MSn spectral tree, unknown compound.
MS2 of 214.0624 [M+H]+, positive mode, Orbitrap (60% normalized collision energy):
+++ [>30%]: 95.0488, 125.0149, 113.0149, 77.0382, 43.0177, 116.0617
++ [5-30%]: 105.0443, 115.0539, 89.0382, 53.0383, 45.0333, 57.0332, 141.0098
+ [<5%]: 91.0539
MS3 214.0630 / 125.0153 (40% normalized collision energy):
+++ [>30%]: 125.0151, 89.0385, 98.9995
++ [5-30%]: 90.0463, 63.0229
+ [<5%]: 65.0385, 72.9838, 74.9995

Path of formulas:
C10H13ClNO2+, minus C3H7NO2 gives C7H6Cl+
- Deduce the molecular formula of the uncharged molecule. C10H12ClNO2
- Compound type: Carboxylic acids and derivatives
- Name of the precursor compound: 2-amino-2-(3-chlorophenyl)butanoic acid
- Assigned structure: CCC(N)(C(=O)O)c1cccc(Cl)c1
